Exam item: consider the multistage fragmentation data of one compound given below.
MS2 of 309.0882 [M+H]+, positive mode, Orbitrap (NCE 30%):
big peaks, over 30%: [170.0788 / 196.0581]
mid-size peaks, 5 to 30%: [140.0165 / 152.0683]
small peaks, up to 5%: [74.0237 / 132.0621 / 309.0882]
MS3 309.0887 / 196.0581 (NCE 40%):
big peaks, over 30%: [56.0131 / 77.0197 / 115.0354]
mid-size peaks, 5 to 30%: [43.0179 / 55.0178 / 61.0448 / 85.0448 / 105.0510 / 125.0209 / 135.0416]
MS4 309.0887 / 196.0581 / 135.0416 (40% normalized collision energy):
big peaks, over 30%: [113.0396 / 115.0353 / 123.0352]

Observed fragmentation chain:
C12H16F3N2O2S+, minus C5H7NS gives C7H9F3NO2+, minus CH3NO2 gives C6H6F3+
formula	C12H15F3N2O2S
smiles	Cc1cscc1NC(=O)N1CCC(O)(C(F)(F)F)CC1
